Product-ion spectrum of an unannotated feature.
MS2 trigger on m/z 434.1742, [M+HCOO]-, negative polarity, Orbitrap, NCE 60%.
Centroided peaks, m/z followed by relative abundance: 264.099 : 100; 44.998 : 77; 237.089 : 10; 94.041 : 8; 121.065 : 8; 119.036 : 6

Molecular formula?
C21H20FN7
List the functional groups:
benzene ring; pyridine; pyrazole; aryl fluoride
Identify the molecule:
ilginatinib
Give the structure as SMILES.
CC(Nc1cc(-c2cnn(C)c2)cc(Nc2cnccn2)n1)c1ccc(F)cc1
